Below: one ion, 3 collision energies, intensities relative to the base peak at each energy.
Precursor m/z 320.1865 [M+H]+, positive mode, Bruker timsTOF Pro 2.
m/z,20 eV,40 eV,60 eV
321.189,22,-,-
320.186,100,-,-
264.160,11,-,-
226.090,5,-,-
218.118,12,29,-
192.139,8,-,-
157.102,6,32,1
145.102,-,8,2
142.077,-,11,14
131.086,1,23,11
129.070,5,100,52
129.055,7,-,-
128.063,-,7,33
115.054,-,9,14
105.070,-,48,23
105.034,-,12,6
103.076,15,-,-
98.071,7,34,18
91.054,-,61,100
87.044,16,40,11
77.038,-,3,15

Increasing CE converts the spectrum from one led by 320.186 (C18H26NO4+) to one led by 91.054 (C7H7+).
fragments	264.160 C15H22NO3+, 218.118 C13H16NO2+, 157.102 C12H13+, 142.077 C11H10+, 131.086 C10H11+, 129.070 C10H9+, 128.063 C10H8+, 115.054 C9H7+
formula	C18H25NO4
smiles	O=C(CC1OCCCO1)NCC1(c2ccccc2)CCOCC1
